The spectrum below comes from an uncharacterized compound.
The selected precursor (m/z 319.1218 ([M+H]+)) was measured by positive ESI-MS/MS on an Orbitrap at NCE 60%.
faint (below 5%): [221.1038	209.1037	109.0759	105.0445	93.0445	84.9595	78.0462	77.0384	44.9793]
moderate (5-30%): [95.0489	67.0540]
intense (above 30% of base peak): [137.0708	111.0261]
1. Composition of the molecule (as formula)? C15H18N4O2S
2. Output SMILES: O=C(NCCc1cccs1)c1cc(N2CCOCC2)ncn1
